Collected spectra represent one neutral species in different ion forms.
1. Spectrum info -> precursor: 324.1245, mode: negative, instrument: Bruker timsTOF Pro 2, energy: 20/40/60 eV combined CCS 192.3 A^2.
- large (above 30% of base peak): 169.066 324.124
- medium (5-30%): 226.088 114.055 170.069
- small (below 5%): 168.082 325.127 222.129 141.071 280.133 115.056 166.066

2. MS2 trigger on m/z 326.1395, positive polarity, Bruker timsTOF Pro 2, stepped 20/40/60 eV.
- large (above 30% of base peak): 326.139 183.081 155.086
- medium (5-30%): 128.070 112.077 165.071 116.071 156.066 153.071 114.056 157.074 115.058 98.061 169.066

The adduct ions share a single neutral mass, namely 325.1318 from 324.1245 as [M-H]-, 325.1322 from 326.1395 as [M+H]+.
Deduce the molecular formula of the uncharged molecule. C19H19NO4. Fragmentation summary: from the [M+H]+ precursor, 183.081 C13H11O+; 165.071 C13H9+; 155.086 C12H11+; 128.070 C6H10NO2+; 112.077 C6H10NO+. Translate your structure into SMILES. O=C(O)C1CCN(C(=O)COc2ccccc2-c2ccccc2)C1.
